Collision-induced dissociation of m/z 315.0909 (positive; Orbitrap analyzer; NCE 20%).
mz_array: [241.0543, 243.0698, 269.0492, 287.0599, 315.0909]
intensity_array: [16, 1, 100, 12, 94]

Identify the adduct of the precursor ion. [M+H]+
Which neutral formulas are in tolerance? C15H14N4O2S (-0.4 ppm), C12H15FN4O3S (-4.0 ppm), C17H15ClN2O2 (+4.5 ppm); 30 CHNOPSFCl formulas within 5 ppm
Molecular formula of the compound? C15H14N4O2S
Precursor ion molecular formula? C15H15N4O2S+
Number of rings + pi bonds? 11
Structure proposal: CCOC(=O)CSc1ncnc2c1cnn2-c1ccccc1
Which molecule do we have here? ethyl 2-({1-phenyl-1H-pyrazolo[3,4-d]pyrimidin-4-yl}sulfanyl)acetate
